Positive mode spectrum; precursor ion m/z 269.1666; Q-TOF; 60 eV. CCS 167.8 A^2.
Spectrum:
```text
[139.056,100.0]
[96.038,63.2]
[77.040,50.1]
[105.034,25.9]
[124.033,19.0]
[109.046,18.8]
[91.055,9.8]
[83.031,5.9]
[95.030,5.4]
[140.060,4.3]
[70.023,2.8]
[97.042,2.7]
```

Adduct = [M+H]+
Neutral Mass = 268.1587
Candidate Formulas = C11H22F2N2O3 (-2.0 ppm), C14H21FN2O2 (+2.3 ppm), C13H26ClFO2 (-4.5 ppm); 12 CHNOPSFCl formulas within 10 ppm
Formula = C14H21FN2O2
Fragments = 139.056 C8H8FO+; 124.033 C7H5FO+; 109.046 C7H6F+; 96.038 C6H5F+; 95.030 C6H4F+; 83.031 C5H4F+
Diagnostic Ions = 109.046 = fluorobenzyl
Smiles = COc1ccc(CN2CCN(CCO)CC2)cc1F
